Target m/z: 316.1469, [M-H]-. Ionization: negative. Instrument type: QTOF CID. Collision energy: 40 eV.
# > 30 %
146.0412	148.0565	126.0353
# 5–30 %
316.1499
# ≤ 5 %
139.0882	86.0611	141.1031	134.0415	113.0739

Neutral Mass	317.1540
Precursor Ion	C17H19FN3O2-
Fragments	148.0565 C9H7FN-, 146.0412 C9H5FN-, 139.0882 C7H11N2O-, 126.0353 C9H4N-, 86.0611 C4H8NO-
Formula	C17H20FN3O2
Rdbe	9
Groups	amide; benzene ring; indole; pyrrolidine; aryl fluoride
Name	2-(5-fluoro-1H-indol-3-yl)-N-(1-propanoylpyrrolidin-3-yl)acetamide
Smiles	CCC(=O)N1CCC(NC(=O)Cc2c[nH]c3ccc(F)cc23)C1
